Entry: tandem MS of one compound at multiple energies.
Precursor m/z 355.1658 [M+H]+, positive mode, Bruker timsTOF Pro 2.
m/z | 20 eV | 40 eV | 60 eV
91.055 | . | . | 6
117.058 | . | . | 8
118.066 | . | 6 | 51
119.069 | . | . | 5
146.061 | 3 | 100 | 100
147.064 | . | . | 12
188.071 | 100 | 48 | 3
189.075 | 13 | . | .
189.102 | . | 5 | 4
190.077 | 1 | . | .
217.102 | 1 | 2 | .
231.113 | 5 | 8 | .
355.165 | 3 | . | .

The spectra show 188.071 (C11H10NO2+) as the strongest signal at low energy, with 146.061 (C9H8NO+) taking its place at high energy.
Assign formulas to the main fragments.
188.071 C11H10NO2+; 146.061 C9H8NO+; 118.066 C8H8N+
Formula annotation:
C20H22N2O4
Q: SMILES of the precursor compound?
COc1ccc(OCCNC(=O)c2ccc3c(c2)CCN3C(C)=O)cc1
Compound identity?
1-acetyl-N-[2-(4-methoxyphenoxy)ethyl]-2,3-dihydro-1H-indole-5-carboxamide
